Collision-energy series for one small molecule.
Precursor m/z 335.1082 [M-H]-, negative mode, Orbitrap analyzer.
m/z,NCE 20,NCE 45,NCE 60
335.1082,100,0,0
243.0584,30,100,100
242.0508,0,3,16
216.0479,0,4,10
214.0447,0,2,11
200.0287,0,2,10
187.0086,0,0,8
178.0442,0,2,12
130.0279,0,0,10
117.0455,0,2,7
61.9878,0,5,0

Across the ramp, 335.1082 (C17H15N6S-) is the base peak at the low end and 243.0584 (C11H9N5S-) at the high end.
1. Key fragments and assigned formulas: 243.0584 C11H9N5S-, 242.0508 C11H8N5S-, 178.0442 C8H8N3S-
2. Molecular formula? C17H16N6S
3. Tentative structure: CCc1nc(Nc2cnn(Cc3ccccn3)c2)c2ccsc2n1
